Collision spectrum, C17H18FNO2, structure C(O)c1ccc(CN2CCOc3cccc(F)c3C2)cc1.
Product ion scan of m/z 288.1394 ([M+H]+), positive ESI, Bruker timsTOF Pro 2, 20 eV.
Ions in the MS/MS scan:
| m/z | rel. int. | ion |
|---|---|---|
| 77.040 | 2 |  |
| 91.055 | 2 |  |
| 93.071 | 9 |  |
| 121.066 | 100 |  |
| 146.097 | 2 |  |
| 166.068 | 6 | C9H9FNO+ |
| 168.083 | 3 | C9H11FNO+ |
| 288.140 | 42 | C17H19FNO2+ |
